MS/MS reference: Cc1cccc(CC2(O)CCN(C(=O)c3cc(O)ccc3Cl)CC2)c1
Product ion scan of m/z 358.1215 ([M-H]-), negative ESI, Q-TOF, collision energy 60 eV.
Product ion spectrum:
96.046:7[C5H6NO-] 105.072:5[C8H9-] 106.030:2[C6H4NO-] 117.034:4[C8H5O-] 118.028:8[C7H4NO-] 126.996:27[C6H4ClO-] 146.025:100[C8H4NO2-] 159.031:3[C9H5NO2-] 160.040:10[C9H6NO2-] 170.000:18[C7H5ClNO2-] 201.042:6[C11H7NO3-] 216.067:4[C12H10NO3-]
Collision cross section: 193.1
